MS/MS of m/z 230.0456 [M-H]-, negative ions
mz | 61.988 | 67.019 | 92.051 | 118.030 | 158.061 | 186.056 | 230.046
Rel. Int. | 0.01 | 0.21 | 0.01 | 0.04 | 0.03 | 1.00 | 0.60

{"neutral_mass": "231.0532", "candidate_formulas": "C12H9NO4 (-1.2 ppm), C6H10N5O3P (+3.2 ppm), C7H9F4NO3 (+4.4 ppm), C13H10FNS (+4.7 ppm), C5H15ClN3O3P (-4.7 ppm); 7 CHNOPSFCl formulas within 5 ppm", "formula": "C12H9NO4", "precursor_ion": "C12H8NO4-", "smiles": "O=C(Nc1ccccc1C(=O)O)c1ccco1", "name": "2-(furan-2-amido)benzoic acid", "instrument": "Orbitrap ID-X", "collision_energy": "20% (normalized)"}
